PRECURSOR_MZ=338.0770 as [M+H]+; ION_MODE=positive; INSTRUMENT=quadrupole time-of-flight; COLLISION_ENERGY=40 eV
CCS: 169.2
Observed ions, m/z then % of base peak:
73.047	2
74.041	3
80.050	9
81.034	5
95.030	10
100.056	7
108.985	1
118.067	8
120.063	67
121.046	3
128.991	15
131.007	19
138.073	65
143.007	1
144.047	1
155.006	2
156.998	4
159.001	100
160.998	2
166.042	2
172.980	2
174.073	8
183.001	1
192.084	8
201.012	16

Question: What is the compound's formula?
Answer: C14H15ClF3NO3
Question: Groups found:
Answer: amide, alcohol, benzene ring, pyrrolidine, aryl fluoride, aryl chloride
Question: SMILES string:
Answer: O=C(CCOc1ccc(Cl)c(F)c1)N1CC(F)(F)CC1CO
